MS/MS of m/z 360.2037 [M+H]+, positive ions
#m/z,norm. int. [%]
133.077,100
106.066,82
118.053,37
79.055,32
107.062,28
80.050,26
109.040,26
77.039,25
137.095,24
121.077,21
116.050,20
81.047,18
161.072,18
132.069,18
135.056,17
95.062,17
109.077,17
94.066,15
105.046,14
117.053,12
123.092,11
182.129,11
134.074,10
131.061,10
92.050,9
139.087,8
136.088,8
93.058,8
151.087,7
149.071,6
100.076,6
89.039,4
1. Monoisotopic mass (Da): 359.1957
2. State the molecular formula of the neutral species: C18H25N5O3
3. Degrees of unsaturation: 9
4. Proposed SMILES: Cn1cc(C2(C)CN(C(=O)c3c[nH]nc3C3CCOCC3)CCO2)cn1
5. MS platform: Bruker timsTOF Pro 2
6. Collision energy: 60 eV
7. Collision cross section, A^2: 178.2
